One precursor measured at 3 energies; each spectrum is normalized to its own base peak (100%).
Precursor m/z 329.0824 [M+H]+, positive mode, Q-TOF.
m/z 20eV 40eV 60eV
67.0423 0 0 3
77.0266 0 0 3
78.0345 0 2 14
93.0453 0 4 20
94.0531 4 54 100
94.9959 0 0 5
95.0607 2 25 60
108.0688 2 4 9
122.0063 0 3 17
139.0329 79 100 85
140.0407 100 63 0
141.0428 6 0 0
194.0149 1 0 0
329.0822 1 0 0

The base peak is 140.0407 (C6H8N2S+) when the collision energy is low and 94.0531 (C5H6N2+) when it is high.
{"fragments": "140.0407 C6H8N2S+; 139.0329 C6H7N2S+; 122.0063 C6H4NS+; 95.0607 C5H7N2+; 94.0531 C5H6N2+; 93.0453 C5H5N2+; 78.0345 C5H4N+", "formula": "C14H12N6O2S", "smiles": "Nc1cc(CSc2nnnn2-c2ccc3c(c2)OCO3)ccn1", "name": "4-({[1-(1,3-dioxaindan-5-yl)-1H-1,2,3,4-tetrazol-5-yl]sulfanyl}methyl)pyridin-2-amine"}
